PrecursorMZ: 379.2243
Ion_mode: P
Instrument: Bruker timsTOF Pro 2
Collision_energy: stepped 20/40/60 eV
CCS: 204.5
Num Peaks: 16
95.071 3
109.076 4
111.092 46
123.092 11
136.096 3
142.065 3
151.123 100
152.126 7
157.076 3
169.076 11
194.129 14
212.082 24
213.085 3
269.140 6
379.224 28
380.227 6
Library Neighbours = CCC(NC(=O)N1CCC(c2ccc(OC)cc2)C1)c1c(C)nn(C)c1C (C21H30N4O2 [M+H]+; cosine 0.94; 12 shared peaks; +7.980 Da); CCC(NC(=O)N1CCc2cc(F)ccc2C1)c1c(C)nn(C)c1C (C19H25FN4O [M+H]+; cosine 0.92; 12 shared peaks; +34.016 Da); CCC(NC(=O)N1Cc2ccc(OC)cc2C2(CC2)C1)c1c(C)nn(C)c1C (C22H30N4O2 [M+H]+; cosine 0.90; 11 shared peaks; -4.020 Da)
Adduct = [M+H]+
Candidate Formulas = C18H35O6P (-0.3 ppm), C21H26N6O (+0.6 ppm), C25H30O3 (-6.5 ppm); 47 CHNOPSFCl formulas within 10 ppm
Formula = C21H26N6O
Fragments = 269.140 C15H17N4O+; 212.082 C12H10N3O+; 194.129 C10H16N3O+; 169.076 C11H9N2+; 151.123 C9H15N2+; 123.092 C7H11N2+; 111.092 C6H11N2+; 109.076 C6H9N2+
Smiles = CCC(NC(=O)N1Cc2cnn(-c3ccccc3)c2C1)c1c(C)nn(C)c1C
Name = 1-phenyl-N-[1-(1,3,5-trimethyl-1H-pyrazol-4-yl)propyl]-1H,4H,5H,6H-pyrrolo[3,4-c]pyrazole-5-carboxamide
